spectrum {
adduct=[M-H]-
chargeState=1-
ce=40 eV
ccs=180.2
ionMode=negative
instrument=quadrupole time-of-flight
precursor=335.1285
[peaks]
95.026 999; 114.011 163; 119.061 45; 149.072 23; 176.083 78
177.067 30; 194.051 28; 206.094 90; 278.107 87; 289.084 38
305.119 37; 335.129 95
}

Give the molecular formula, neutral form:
C16H21ClN4O2
Structural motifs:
amide; pyrazole; aryl chloride
Title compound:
(2R,3R)-N-[(4-chloro-1-methyl-1H-pyrrol-2-yl)methyl]-N-methyl-2-(1H-pyrazol-4-yl)oxane-3-carboxamide
In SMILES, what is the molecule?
CN(Cc1cc(Cl)cn1C)C(=O)C1CCCOC1c1cn[nH]c1
